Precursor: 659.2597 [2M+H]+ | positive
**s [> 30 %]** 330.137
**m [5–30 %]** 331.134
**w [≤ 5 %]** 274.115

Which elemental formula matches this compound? C19H15N5O
Give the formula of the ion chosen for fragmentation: C38H31N10O2+
Which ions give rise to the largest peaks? 330.137 C19H16N5O+
Which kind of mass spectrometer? Bruker timsTOF Pro 2
Energy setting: 20/40/60 eV combined
CCS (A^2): 292.1
